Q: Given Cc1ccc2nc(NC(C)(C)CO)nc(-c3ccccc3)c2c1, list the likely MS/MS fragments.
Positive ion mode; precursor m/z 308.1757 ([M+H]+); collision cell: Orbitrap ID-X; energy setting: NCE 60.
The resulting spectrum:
55.0542/5 (C4H7+); 73.0647/2 (C4H9O+); 77.0385/4 (C6H5+); 95.0491/4; 133.0760/5; 158.0713/13 (C9H8N3+); 219.0920/22 (C15H11N2+); 236.1184/100 (C15H14N3+); 237.1024/6
